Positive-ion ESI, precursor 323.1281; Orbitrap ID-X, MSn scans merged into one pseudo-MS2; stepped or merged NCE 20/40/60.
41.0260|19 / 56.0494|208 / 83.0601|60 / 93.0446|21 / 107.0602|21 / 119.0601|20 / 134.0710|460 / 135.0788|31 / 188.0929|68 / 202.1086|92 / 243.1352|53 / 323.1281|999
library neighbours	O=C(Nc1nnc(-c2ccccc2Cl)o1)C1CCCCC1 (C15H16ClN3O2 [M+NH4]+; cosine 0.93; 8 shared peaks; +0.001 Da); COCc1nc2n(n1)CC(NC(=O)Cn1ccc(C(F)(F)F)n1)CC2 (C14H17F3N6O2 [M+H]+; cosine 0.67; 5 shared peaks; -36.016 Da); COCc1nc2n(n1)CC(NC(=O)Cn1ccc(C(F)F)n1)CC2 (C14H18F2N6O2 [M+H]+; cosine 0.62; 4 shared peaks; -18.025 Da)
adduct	[M+H]+
formula	C13H18N6O2S
groups	sulfonamide, piperazine, imidazole
smiles	Cc1nccn1-c1ccc(N2CCN(S(C)(=O)=O)CC2)nn1
